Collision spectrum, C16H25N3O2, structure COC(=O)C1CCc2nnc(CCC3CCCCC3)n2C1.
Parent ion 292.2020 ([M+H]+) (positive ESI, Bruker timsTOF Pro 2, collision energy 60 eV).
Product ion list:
(78.0339, 23) | (79.0540, 7) = C6H7+ | (93.0702, 9) | (95.0603, 20) | (95.0856, 11) = C7H11+
(97.0638, 11) = C6H9O+ | (110.0716, 12) = C5H8N3+ | (121.0640, 9) | (122.0719, 17) = C6H8N3+ | (134.0717, 44) = C7H8N3+
(135.0792, 36) | (136.0873, 100) = C7H10N3+ | (148.0874, 29) = C8H10N3+ | (150.1032, 42) = C8H12N3+ | (208.1085, 7) = C10H14N3O2+
(232.1812, 38) = C14H22N3+
CCS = 173.7
